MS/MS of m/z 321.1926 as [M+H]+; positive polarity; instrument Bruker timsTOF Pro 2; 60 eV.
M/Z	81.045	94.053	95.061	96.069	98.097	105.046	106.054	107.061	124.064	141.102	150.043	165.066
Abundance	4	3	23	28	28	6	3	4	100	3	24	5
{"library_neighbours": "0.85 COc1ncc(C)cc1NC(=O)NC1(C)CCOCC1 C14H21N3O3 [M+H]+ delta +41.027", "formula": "C16H24N4O3", "fragments": "124.064 C6H8N2O+, 98.097 C6H12N+, 96.069 C5H8N2+", "groups": "amide, methoxy, urea, pyridine, piperidine", "smiles": "C1CN(C(C)=O)CCC1CNC(=O)Nc1cc(C)cnc1OC"}
